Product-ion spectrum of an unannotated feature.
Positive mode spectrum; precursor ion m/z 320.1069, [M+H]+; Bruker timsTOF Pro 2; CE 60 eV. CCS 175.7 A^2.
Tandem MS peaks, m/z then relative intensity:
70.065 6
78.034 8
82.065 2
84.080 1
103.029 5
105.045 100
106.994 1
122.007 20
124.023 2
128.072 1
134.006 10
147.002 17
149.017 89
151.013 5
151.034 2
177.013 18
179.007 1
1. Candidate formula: C15H17N3O3S
2. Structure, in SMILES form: COC(=O)CC1CCCN1C(=O)c1sc2ncccc2c1N
